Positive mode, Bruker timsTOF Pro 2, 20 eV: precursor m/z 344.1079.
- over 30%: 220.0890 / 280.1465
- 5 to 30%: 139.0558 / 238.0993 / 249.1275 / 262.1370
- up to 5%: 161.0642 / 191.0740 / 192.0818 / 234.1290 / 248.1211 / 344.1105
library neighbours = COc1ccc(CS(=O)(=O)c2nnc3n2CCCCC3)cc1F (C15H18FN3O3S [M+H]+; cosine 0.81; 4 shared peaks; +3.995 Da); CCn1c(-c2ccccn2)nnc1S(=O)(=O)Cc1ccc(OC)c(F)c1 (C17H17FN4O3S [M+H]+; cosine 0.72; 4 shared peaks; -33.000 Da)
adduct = [M+H]+
neutral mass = 343.1002
formula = C14H18FN3O4S
fragments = 139.0558 C8H8FO+
rdbe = 7
smiles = CCCn1c(CO)nnc1S(=O)(=O)Cc1ccc(OC)c(F)c1
